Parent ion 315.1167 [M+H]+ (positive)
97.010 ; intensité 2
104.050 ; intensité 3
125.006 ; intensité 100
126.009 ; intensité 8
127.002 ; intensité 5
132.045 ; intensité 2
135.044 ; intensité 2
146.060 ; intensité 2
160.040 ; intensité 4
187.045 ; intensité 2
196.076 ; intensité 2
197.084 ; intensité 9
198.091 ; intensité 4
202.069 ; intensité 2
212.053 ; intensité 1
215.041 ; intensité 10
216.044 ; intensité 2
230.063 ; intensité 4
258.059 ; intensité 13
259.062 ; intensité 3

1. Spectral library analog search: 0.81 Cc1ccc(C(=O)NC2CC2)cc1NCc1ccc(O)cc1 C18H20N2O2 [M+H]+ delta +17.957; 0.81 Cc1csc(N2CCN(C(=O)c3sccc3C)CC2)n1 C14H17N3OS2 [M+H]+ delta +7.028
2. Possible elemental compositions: C11H17F3N2O5 (+1.5 ppm), C17H18N2O2S (+1.7 ppm), C14H16F2N2O4 (+5.1 ppm); 53 CHNOPSFCl formulas within 10 ppm
3. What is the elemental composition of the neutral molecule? C17H18N2O2S
4. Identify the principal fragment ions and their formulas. 258.059 C14H12NO2S+, 230.063 C13H12NOS+, 215.041 C12H9NOS+, 160.040 C9H6NO2+, 125.006 C6H5OS+
5. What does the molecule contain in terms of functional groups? amide, benzene ring, thiophene
6. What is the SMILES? O=C(NC1CC1)c1ccc(C)c(NC(=O)c2sccc2C)c1
7. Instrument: Bruker timsTOF Pro 2
8. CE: 40 eV
9. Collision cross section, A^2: 179.2
